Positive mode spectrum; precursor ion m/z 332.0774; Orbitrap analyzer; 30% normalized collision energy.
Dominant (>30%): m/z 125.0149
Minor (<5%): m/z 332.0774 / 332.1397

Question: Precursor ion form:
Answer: [M+H]+
Question: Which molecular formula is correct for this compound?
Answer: C14H13ClF3N3O
Question: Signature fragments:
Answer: 125.0149 = chlorobenzyl
Question: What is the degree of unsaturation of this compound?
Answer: 8
Question: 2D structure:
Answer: n1c(C)c(NC(=O)C(F)(F)F)c(C)n1Cc1ccccc1Cl
